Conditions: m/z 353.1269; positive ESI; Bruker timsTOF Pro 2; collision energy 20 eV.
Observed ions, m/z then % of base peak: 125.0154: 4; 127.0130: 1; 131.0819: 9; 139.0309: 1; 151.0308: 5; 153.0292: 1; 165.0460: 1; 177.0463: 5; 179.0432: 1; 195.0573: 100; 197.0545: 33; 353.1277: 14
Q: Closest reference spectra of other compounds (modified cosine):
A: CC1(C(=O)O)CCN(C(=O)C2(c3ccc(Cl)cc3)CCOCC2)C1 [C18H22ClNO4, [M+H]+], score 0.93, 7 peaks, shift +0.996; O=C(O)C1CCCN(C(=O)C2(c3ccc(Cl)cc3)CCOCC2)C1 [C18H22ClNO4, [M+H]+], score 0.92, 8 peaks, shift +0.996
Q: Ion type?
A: [M+H]+
Q: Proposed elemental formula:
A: C17H21ClN2O4
Q: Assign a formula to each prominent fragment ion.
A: 195.0573 C11H12ClO+; 177.0463 C11H10Cl+; 151.0308 C9H8Cl+; 131.0819 C5H11N2O2+; 125.0154 C7H6Cl+
Q: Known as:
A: 4-[4-(2-chlorophenyl)oxane-4-carbonyl]morpholine-2-carboxamide
Q: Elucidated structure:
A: NC(=O)C1CN(C(=O)C2(c3ccccc3Cl)CCOCC2)CCO1
